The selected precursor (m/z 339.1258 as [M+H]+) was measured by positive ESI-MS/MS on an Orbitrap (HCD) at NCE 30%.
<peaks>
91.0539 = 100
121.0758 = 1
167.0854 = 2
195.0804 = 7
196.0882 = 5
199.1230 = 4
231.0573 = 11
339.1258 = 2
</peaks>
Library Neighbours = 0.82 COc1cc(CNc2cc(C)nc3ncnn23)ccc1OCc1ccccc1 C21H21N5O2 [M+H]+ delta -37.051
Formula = C20H19ClN2O
Fragments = 231.0573 C14H12ClO+, 195.0804 C14H11O+, 91.0539 C7H7+
Smiles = Clc1ccc(OCc2ccccc2)c(CNCc2ccncc2)c1
